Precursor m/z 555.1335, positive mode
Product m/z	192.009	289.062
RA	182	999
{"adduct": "[2M+Na]+", "formula": "C12H14N2O3S", "smiles": "O=C(O)C1CCCN1C(=O)c1csc(C2CC2)n1", "name": "(2R)-1-(2-cyclopropyl-1,3-thiazole-4-carbonyl)pyrrolidine-2-carboxylic acid", "instrument": "Bruker timsTOF Pro 2", "collision_energy": "stepped 20/40/60 eV", "ccs": "219.7"}
